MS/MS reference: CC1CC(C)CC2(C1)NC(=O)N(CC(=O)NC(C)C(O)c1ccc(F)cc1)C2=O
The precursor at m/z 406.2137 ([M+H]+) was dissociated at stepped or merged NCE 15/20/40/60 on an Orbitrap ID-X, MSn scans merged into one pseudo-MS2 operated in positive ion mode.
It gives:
388.2024: 342 [C21H27FN3O3+]
237.1233: 97 [C12H17N2O3+]
227.1390: 205
209.1285: 106 [C11H17N2O2+]
181.1336: 523 [C10H17N2O+]
152.0869: 999 [C9H11FN+]
138.1276: 223 [C9H16N+]
137.0635: 47 [C8H8FN+]
135.0803: 42 [C9H11O+]
135.0604: 313 [C9H8F+]
133.0448: 130 [C9H6F+]
115.0542: 301 [C9H7+]
109.1011: 178 [C8H13+]
109.0448: 314 [C7H6F+]
107.0854: 33 [C8H11+]
89.0386: 66 [C7H5+]
67.0541: 37 [C5H7+]
65.0386: 38 [C5H5+]
63.0230: 38 [C5H3+]
56.0494: 54 [C3H6N+]
